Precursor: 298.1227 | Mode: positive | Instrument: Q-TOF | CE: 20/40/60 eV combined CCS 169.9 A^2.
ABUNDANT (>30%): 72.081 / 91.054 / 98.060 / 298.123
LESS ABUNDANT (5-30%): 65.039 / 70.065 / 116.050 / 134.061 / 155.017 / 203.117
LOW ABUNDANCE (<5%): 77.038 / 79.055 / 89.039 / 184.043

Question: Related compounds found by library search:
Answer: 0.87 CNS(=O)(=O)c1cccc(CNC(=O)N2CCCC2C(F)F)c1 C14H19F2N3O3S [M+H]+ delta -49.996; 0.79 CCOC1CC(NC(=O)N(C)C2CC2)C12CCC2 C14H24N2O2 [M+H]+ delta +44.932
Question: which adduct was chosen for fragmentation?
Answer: [M+H]+
Question: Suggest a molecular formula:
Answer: C13H19N3O3S
Question: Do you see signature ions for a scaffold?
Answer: 91.054 = benzyl/tropylium, 77.038 = phenyl, 70.065 = pyrrolinium (proline/pyrrolidine immonium)
Question: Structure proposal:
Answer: CNS(=O)(=O)c1cccc(CNC(=O)N2CCCC2)c1
